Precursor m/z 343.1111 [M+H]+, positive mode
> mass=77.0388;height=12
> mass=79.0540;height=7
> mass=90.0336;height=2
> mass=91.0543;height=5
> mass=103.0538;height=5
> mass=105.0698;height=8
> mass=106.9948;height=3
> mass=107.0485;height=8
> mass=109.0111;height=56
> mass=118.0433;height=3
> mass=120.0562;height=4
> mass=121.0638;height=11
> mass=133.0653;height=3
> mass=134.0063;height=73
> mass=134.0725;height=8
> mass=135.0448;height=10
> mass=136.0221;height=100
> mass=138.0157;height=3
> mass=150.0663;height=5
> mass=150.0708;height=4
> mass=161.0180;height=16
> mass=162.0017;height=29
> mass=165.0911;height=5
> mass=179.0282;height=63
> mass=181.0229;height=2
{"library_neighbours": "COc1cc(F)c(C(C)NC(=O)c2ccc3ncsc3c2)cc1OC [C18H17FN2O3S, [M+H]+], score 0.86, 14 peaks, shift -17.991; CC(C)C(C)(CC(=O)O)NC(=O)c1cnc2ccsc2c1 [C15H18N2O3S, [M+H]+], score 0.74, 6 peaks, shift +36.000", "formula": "C18H18N2O3S", "fragments": "179.0282 C8H7N2OS+, 162.0017 C8H4NOS+, 161.0180 C8H5N2S+, 136.0221 C7H6NS+, 134.0063 C7H4NS+", "diagnostic_ions": "77.0388 = phenyl", "smiles": "COc1ccc(C(C)NC(=O)c2ccc3ncsc3c2)cc1OC", "instrument": "Bruker timsTOF Pro 2", "collision_energy": "60 eV", "ccs": "191.9"}
